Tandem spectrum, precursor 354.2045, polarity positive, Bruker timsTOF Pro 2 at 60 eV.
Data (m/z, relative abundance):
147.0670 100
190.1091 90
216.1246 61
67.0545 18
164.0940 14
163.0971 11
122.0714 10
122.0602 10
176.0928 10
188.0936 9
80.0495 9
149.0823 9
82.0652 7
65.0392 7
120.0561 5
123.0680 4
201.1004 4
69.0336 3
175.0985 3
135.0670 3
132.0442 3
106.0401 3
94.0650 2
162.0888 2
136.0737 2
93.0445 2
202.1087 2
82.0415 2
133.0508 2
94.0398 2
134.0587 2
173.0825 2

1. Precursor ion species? [M+H]+
2. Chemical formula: C18H23N7O
3. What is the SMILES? Cc1nc(N2CCN(Cc3ncc(C4CC4)o3)CC2)c2cnn(C)c2n1
